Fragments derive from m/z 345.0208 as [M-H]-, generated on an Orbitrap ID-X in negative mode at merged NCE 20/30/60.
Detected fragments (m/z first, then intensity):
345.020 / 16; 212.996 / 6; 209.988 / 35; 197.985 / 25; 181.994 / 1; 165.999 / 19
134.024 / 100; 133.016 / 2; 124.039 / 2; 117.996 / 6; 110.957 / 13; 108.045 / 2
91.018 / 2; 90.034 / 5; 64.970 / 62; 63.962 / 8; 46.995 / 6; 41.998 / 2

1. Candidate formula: C12H14N2O6S2
2. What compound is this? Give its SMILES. CSCCC(NS(=O)(=O)c1ccc2[nH]c(=O)oc2c1)C(=O)O
